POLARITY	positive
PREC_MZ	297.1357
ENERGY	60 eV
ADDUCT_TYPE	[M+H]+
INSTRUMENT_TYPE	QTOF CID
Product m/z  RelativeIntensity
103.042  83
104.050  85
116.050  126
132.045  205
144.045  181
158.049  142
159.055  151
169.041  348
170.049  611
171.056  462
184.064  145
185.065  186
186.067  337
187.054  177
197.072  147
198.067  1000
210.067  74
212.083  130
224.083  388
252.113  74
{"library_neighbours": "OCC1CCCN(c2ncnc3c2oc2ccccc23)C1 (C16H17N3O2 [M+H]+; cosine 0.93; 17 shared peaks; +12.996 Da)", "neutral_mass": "296.1273", "candidate_formulas": "C9H16N10S (+1.4 ppm), C8H18ClFN8O (+2.7 ppm), C16H16N4O2 (+3.7 ppm), C11H22FN2O4P (-5.7 ppm), C13H22F2O3S (+9.0 ppm); 30 CHNOPSFCl formulas within 10 ppm", "formula": "C16H16N4O2", "fragments": "224.083 C13H10N3O+; 212.083 C12H10N3O+; 198.067 C11H8N3O+; 197.072 C12H9N2O+; 186.067 C10H8N3O+; 171.056 C10H7N2O+; 170.049 C10H6N2O+; 169.041 C10H5N2O+", "smiles": "NC(=O)C1CCCN(c2ncnc3c2oc2ccccc23)C1"}
